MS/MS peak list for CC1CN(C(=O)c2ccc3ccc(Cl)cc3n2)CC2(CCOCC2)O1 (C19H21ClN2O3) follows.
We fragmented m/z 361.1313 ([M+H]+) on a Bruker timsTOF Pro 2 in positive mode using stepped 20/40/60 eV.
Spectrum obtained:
mass 361.1311 | i 699 | label C19H22ClN2O3+
mass 343.1217 | i 135 | label C19H20ClN2O2+
mass 265.0744 | i 99 | label C13H14ClN2O2+
mass 247.0640 | i 337 | label C13H12ClN2O+
mass 162.0115 | i 999 | label C9H5ClN+
mass 154.1236 | i 190 | label C9H16NO+
CCS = 188.2
